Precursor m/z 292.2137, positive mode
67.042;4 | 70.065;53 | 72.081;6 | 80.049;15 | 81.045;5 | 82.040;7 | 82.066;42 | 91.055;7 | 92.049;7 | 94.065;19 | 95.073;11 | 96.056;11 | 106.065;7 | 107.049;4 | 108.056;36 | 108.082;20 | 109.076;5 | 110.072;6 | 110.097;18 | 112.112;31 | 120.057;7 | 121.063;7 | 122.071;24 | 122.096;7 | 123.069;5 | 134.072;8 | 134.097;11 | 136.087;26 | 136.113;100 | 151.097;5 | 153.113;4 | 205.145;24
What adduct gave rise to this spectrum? [M+H]+. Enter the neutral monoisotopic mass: 291.2059. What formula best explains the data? C15H25N5O. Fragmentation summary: 205.145 C11H17N4+, 136.113 C9H14N+, 136.087 C7H10N3+, 122.071 C6H8N3+, 112.112 C7H14N+, 108.056 C5H6N3+, 82.066 C5H8N+, 70.065 C4H8N+. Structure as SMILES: CC(C)N1CCCC(N2CCC(c3nnc[nH]3)CC2)C1=O. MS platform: Bruker timsTOF Pro 2. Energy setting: 60 eV. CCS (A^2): 171.6.
